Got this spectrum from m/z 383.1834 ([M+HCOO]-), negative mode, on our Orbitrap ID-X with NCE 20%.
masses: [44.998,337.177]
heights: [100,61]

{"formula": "C18H22N6O", "smiles": "c1cncc(-c2nc(C)c(C)c(NCc3cnn(CCOC)c3)n2)c1"}
